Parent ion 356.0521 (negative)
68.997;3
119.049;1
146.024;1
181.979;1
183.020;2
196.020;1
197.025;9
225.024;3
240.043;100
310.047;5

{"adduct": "[M+HCOO]-", "neutral_mass": "311.0536", "formula": "C12H13ClF3NO3", "precursor_ion": "C13H14ClF3NO5-", "neutral_losses": "CH2O2 (formic acid from the adduct) to 310.047", "smiles": "c1(Cl)ccc(C(=O)N(C)CC(O)C(F)(F)F)cc1OC", "instrument": "Bruker timsTOF Pro 2", "collision_energy": "20/40/60 eV combined", "ccs": "169.8"}
